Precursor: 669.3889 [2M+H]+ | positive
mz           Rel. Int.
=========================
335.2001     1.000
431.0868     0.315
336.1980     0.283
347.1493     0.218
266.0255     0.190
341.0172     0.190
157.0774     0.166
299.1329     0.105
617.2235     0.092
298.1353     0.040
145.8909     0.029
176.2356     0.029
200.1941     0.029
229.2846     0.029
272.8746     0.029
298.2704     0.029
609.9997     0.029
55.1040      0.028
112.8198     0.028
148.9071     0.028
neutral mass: 334.1906
formula: C19H22N6
precursor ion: C38H45N12+
smiles: c1ccc(-n2cc(CNC3CCCN(c4cccnn4)C3)cn2)cc1
instrument: Bruker timsTOF Pro 2
collision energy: stepped 20/40/60 eV
ccs: 238.7
